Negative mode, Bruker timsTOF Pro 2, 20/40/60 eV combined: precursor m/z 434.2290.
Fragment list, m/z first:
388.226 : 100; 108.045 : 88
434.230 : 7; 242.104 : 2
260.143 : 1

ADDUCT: [M+HCOO]-
NEUTRAL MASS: 389.2315
CANDIDATE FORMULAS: C21H31N3O4 (-1.7 ppm), C16H34F3N3O2S (-4.1 ppm), C18H32FN3O5 (-4.6 ppm), C11H32FN9O3S (-6.4 ppm), C19H28FN7O (-8.1 ppm); 40 CHNOPSFCl formulas within 10 ppm
FORMULA: C21H31N3O4
FRAGMENTS: 388.226 C21H30N3O4-, 108.045 C6H6NO-
GROUPS: urea, pyridine, piperidine
SMILES: N(C(=O)N1CCC(Oc2ccncc2C)CC1)C1CCOC2(CCOCC2)C1
